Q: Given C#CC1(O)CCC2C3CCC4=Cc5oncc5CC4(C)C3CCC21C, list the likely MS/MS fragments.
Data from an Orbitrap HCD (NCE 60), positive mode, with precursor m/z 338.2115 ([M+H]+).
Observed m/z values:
abundant (>30%):
79.0538 [C6H7+] 91.0538 [C7H7+] 93.0694 [C7H9+] 105.0694 [C8H9+] 119.0850 [C9H11+] 120.0803 [C8H10N+] 121.0643 [C8H9O+] 129.0693 [C10H9+] 148.0752 [C9H10NO+]
less abundant (5-30%):
70.0647 95.0487 [C6H7O+] 115.0538 [C9H7+] 117.0694 [C9H9+] 128.0616 [C10H8+] 131.0850 [C10H11+] 143.0852 [C11H11+]
